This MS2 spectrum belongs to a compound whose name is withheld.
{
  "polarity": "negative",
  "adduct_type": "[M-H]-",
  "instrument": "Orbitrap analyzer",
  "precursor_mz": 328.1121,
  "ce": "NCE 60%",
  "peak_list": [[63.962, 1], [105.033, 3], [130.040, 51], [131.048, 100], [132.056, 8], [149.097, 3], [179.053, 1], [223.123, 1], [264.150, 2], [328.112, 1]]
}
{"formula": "C17H19N3O2S", "smiles": "c1(C)cc(C)c(C)c(S(=O)(=O)Nc2ccn3nccc3c2)c1C"}
